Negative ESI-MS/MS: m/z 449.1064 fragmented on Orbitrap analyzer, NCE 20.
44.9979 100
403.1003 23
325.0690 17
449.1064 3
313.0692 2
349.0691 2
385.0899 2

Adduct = [M+HCOO]-
Neutral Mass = 404.1094
Candidate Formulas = C12H21ClN10S2 (+0.3 ppm), C21H21FO5S (-2.9 ppm), C26H22Cl2 (-4.1 ppm); 98 CHNOPSFCl formulas within 5 ppm
Formula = C21H21FO5S
Fragments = 403.1003 C21H20FO5S-
Neutral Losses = CH2O2 (formic acid from the adduct) to 403.1003
Groups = alcohol, benzene ring, thiophene, aryl fluoride
Name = Ipragliflozin
Smiles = OCC1OC(c2ccc(F)c(Cc3cc4ccccc4s3)c2)C(O)C(O)C1O
